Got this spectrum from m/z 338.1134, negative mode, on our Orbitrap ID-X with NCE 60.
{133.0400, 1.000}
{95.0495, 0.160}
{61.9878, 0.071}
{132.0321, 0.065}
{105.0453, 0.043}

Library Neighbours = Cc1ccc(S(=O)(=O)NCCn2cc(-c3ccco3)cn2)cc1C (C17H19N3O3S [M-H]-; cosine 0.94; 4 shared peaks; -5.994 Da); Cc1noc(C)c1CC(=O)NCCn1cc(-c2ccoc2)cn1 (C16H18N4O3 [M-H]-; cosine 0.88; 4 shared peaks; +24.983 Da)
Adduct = [M-H]-
Formula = C18H17N3O4
Smiles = C(=O)(NCCn1cc(-c2ccco2)cn1)c1ccc(C(=O)OC)cc1
